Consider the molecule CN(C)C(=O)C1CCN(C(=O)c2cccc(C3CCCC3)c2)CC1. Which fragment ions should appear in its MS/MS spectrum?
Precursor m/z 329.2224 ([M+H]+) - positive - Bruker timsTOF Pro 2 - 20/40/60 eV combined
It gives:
[
mz=91.055 int=14
mz=105.070 int=4
mz=115.055 int=4
mz=117.071 int=10
mz=130.078 int=6
mz=145.102 int=12
mz=173.097 int=100
mz=329.224 int=56
]
Ion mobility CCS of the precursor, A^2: 186.2
